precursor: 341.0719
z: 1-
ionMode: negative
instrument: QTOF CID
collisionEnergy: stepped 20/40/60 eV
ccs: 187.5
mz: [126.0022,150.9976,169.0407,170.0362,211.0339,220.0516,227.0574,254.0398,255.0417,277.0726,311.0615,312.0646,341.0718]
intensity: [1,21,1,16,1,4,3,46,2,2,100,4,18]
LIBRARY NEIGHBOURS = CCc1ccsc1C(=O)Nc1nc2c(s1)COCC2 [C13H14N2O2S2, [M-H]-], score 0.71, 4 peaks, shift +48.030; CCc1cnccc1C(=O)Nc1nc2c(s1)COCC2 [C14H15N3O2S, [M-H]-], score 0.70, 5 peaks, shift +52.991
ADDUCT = [M-H]-
FORMULA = C16H14N4O3S
FRAGMENTS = 311.0615 C15H11N4O2S-; 170.0362 C9H4N3O-; 150.9976 C6H3N2OS-
NAME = 3-(5-methyl-1,3,4-oxadiazol-2-yl)-N-{4H,6H,7H-pyrano[4,3-d][1,3]thiazol-2-yl}benzamide
SMILES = Cc1nnc(-c2cccc(C(=O)Nc3nc4c(s3)COCC4)c2)o1
